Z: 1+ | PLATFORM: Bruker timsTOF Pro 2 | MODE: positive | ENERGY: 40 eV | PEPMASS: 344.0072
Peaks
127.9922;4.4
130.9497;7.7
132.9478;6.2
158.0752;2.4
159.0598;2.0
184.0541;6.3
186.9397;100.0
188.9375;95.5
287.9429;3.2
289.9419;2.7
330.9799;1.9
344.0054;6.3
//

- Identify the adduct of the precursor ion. [M+H]+
- What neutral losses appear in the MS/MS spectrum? C4H8 (butene) to 287.9429
- MolecularFormula: C12H14BrN3O2S
- Chemical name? 5-bromo-N-(5-tert-butyl-1,3,4-thiadiazol-2-yl)-3-methylfuran-2-carboxamide
- Predicted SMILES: Cc1cc(Br)oc1C(=O)Nc1nnc(C(C)(C)C)s1
